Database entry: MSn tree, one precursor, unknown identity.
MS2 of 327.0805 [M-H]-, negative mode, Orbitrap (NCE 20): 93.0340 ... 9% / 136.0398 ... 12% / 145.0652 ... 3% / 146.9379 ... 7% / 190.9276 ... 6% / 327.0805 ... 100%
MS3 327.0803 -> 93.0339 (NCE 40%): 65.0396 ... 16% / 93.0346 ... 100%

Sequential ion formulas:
C17H15N2O3S- -(C11H10N2O2S)-> C6H5O-
- Which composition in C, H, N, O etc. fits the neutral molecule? C17H16N2O3S
- Identify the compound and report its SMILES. O=C(NN=Cc1cccc(OC2CSC2)c1)c1ccccc1O
